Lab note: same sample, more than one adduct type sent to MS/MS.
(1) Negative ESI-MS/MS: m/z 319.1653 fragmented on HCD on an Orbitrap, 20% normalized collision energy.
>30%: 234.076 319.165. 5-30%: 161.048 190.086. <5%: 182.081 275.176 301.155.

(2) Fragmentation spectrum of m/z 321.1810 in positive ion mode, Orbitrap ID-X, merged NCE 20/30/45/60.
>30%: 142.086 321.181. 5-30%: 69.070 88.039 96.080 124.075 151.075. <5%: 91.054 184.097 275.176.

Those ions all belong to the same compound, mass 320.1726 from 319.1653 as [M-H]-; 320.1737 from 321.1810 as [M+H]+.
Top-ranked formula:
C17H24N2O4
What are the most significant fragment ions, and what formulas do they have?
from the [M+H]+ precursor, 151.075 C9H11O2+, 142.086 C7H12NO2+, 124.075 C7H10NO+, 96.080 C6H10N+, 88.039 C3H6NO2+
Resolved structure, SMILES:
CCOc1ccc(NC(=O)CC(C(=O)O)N2CCCCC2)cc1
